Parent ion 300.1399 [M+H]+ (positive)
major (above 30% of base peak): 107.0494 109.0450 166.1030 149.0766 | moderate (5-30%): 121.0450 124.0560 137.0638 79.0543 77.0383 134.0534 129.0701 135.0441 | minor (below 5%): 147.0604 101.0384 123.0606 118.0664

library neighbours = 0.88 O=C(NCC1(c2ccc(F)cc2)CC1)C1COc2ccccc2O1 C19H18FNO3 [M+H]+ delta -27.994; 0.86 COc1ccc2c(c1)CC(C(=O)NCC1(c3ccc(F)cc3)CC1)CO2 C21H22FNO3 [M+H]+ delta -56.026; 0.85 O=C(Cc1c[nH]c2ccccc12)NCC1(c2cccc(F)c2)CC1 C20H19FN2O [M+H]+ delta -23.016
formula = C18H18FNO2
fragments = 166.1030 C10H13FN+; 109.0450 C7H6F+; 107.0494 C7H7O+
smiles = O=C(Cc1ccccc1O)NCC1(c2ccc(F)cc2)CC1
instrument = Bruker timsTOF Pro 2
collision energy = 40 eV
ccs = 168.5
